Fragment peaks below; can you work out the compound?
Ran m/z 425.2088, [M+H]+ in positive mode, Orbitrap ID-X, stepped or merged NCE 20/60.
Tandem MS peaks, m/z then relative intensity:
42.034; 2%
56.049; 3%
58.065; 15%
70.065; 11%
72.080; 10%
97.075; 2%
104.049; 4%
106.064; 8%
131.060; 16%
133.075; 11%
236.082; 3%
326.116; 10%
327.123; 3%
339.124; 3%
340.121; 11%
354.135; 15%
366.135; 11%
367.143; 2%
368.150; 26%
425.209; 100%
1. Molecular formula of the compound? C25H24N6O
2. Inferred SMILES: CN1CCN(c2ccc3nc(-c4ccc5nc(-c6cccc(O)c6)[nH]c5c4)[nH]c3c2)CC1
3. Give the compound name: meta-Hoechst
